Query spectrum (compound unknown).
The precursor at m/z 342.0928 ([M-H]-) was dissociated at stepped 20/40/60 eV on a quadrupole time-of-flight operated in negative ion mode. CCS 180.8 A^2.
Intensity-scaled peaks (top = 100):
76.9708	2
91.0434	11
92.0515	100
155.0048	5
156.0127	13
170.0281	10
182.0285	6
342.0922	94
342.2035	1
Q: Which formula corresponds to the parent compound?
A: C17H17N3O3S
Q: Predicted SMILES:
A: O=C(NCCS(=O)(=O)Nc1ccccc1)c1cc2ccccn2c1
